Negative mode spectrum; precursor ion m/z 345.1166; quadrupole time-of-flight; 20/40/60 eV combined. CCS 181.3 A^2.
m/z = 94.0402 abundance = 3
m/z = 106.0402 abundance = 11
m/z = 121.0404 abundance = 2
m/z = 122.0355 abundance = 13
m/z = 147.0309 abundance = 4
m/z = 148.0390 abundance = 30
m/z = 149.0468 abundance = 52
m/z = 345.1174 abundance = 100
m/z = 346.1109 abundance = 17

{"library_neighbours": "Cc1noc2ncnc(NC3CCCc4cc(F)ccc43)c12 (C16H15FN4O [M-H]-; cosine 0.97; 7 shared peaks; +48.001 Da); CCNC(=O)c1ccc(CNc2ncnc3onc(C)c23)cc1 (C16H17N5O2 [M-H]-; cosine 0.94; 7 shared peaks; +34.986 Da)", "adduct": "[M-H]-", "neutral_mass": "346.1241", "candidate_formulas": "C17H16F2N4O2 (-0.7 ppm), C9H23FN6O3S2 (-5.3 ppm), C11H23FN2O7S (+8.3 ppm), C11H19ClN8O3 (-8.6 ppm); 80 CHNOPSFCl formulas within 10 ppm", "formula": "C17H16F2N4O2", "fragments": "149.0468 C6H5N4O-, 147.0309 C6H3N4O-, 122.0355 C5H4N3O-, 106.0402 C5H4N3-", "smiles": "Cc1noc2ncnc(NC3CCCc4cc(OC(F)F)ccc43)c12"}
